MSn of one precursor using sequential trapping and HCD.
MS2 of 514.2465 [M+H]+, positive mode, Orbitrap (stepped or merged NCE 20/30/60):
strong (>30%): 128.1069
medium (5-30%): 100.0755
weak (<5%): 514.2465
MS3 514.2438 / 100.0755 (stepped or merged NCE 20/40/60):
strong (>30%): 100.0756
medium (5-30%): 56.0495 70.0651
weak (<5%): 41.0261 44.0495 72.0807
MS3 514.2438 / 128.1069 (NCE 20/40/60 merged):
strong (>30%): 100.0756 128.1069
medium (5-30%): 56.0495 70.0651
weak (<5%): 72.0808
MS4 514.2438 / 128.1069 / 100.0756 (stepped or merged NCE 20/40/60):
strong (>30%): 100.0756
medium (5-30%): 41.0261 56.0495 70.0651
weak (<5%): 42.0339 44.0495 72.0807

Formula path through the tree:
C29H32N5O4+, minus C24H22N4O3 gives C5H10NO+
C29H32N5O4+, minus C22H18N4O3 gives C7H14NO+, minus C2H4 gives C5H10NO+
{"formula": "C29H31N5O4", "class": "Benzene and substituted derivatives / Anilides", "smiles": "COc1cc2c(Nc3ccc(NC(=O)c4ccccc4)cc3)ncnc2cc1OCCCN1CCOCC1"}
